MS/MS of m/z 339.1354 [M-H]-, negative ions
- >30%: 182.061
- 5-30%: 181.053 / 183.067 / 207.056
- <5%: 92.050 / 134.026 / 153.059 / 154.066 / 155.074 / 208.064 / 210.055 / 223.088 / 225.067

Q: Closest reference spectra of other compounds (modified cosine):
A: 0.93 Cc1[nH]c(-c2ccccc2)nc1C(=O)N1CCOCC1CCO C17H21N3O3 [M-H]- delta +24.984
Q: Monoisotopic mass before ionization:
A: 340.1423
Q: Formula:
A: C19H20N2O4
Q: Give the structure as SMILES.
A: C(=O)(O)C1CCN(C(=O)c2ccccc2Nc2cccc(OC)c2)C1
Q: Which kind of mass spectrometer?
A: Bruker timsTOF Pro 2
Q: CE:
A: 60 eV
Q: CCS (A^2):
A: 181.6
